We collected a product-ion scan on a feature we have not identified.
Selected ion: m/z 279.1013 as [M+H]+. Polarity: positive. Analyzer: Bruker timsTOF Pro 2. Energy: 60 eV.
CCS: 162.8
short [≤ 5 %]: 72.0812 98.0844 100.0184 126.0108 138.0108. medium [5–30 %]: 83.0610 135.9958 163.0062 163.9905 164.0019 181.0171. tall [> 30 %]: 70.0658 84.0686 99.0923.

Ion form [M+H]+; neutral M computed as 279.1013 - 1.0073 = 278.0940.
Accurate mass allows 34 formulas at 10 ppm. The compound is C13H15ClN4O (+2.1 ppm, 8 rings plus double bonds).
Annotated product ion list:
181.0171 C8H6ClN2O+, loss of C5H10N2
99.0923 C5H11N2+, loss of C8H5ClN2O
84.0686 C4H8N2+, loss of C9H8ClN2O
83.0610 C4H7N2+, loss of C9H9ClN2O
70.0658 C4H8N+, loss of C9H8ClN3O
Structure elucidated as c12ccc(Cl)cc1c(=O)nc(CN1CCNCC1)[nH]2; its formula is C13H15ClN4O.
